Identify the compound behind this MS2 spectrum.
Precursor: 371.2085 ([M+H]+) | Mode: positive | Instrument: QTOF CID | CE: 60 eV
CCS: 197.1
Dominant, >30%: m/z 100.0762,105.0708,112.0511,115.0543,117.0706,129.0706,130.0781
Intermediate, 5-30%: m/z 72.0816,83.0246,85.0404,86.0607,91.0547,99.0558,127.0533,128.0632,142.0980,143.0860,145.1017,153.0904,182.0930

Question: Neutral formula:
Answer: C20H26N4O3
Question: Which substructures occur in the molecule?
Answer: urea; benzene ring; morpholine
Question: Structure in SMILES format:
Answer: Cc1nnc(C2CN(C(=O)NC3CC(c4ccccc4C)C3)CC(C)O2)o1
